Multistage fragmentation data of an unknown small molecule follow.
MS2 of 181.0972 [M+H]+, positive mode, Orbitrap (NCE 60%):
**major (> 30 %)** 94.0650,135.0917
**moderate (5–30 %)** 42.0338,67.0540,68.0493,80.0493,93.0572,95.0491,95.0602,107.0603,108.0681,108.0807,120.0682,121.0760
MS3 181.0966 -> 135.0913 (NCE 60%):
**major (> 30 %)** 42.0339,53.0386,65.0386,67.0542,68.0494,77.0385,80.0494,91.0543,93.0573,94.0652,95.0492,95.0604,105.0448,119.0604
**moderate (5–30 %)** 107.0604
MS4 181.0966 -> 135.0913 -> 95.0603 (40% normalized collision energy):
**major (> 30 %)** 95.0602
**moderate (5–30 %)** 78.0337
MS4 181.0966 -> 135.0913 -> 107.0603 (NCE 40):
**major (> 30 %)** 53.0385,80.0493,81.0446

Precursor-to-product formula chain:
C9H13N2O2+ -(CH2O2)-> C8H11N2+ -(C3H4)-> C5H7N2+
C9H13N2O2+ -(CH2O2)-> C8H11N2+ -(C2H4)-> C6H7N2+
Empirical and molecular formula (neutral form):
C9H12N2O2
Give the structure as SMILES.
Cn1cc2c(n1)CCCC2C(=O)O
